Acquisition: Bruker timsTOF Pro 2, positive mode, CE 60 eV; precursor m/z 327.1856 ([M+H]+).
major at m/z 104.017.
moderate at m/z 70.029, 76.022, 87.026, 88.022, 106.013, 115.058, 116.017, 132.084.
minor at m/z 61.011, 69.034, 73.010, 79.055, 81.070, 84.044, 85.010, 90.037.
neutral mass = 326.1776
precursor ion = C15H27N4O2S+
fragments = 132.084 C6H14NS+; 116.017 C4H6NOS+; 115.058 C6H11S+; 104.017 C3H6NOS+; 88.022 C3H6NS+; 87.026 C4H7S+; 76.022 C2H6NS+; 70.029 C3H4NO+
formula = C15H26N4O2S
rdbe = 5
groups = urea; thioether
smiles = CC(C)c1noc(CCCNC(=O)N2CCSCCC2C)n1
name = 5-methyl-N-{3-[3-(propan-2-yl)-1,2,4-oxadiazol-5-yl]propyl}-1,4-thiazepane-4-carboxamide
